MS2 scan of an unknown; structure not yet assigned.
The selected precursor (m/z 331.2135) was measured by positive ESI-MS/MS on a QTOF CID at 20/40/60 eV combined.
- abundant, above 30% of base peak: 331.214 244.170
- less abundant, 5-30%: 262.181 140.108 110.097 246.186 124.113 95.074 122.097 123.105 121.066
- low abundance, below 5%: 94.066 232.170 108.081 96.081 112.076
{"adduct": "[M+H]+", "precursor_ion": "C18H27N4O2+", "fragments": "262.181 C16H24NO2+, 246.186 C16H24NO+, 244.170 C16H22NO+, 140.108 C8H14NO+, 110.097 C7H12N+", "formula": "C18H26N4O2", "smiles": "CCc1cccc(OCCN2CCCC(O)(Cn3ccnn3)C2)c1"}
